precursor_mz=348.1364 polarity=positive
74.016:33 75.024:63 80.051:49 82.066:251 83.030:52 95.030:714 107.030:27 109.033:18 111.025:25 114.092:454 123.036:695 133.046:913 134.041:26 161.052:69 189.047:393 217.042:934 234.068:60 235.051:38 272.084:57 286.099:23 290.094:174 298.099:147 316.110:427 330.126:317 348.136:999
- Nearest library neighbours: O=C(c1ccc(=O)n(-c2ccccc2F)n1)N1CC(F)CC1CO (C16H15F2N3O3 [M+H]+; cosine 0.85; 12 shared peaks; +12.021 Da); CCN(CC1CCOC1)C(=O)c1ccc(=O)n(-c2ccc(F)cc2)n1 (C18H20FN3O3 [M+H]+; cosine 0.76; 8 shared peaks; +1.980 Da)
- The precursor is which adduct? [M+H]+
- Molecular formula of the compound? C17H18FN3O4
- Please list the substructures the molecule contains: amide, alcohol, methoxy, benzene ring, pyrrolidine, aryl fluoride
- What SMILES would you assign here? COC1CC(CO)N(C(=O)c2ccc(=O)n(-c3ccccc3F)n2)C1
- MS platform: Bruker timsTOF Pro 2
- Energy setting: 20/40/60 eV combined
- CCS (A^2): 180.0
